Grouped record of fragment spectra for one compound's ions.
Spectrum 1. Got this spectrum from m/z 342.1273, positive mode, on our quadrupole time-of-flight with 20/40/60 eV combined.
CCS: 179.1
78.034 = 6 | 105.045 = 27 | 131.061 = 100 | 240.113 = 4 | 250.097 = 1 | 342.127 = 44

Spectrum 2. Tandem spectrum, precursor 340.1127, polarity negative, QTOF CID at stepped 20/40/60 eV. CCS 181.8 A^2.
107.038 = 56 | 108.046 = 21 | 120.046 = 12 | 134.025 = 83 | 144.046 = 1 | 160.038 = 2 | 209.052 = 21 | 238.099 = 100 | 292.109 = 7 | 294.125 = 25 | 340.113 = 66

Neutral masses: 341.1200 from 342.1273 as [M+H]+; 341.1200 from 340.1127 as [M-H]-.
Q: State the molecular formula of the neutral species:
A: C18H19N3O2S
Q: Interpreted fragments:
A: from the [M+H]+ precursor, 240.113 C14H14N3O+, 131.061 C8H7N2+, 78.034 C5H4N+
Q: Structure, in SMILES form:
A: O=C(Nc1cccc(OCc2cn3ccccc3n2)c1)C(C)SC
